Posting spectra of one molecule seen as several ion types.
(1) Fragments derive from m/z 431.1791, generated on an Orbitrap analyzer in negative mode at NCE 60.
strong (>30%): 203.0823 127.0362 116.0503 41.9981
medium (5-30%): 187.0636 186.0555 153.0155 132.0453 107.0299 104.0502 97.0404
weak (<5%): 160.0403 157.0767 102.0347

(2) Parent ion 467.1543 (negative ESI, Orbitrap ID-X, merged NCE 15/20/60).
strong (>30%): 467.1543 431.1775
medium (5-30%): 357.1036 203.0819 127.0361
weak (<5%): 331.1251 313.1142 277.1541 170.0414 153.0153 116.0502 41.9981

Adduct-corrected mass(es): 432.1864 from 431.1791 as [M-H]-, 432.1849 from 467.1543 as [M+Cl]-.
Question: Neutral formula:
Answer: C23H26F2N2O4
Question: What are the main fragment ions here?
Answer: from the [M-H]- precursor, 203.0823 C11H11N2O2-, 153.0155 C8H3F2O-, 127.0362 C7H5F2-, 116.0503 C8H6N-, 41.9981 CNO-
Question: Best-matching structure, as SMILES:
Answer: CC(NC(=O)Cc1cc(F)cc(F)c1)C(=O)NC(C(=O)OC(C)(C)C)c1ccccc1
Question: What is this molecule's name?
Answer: dapt
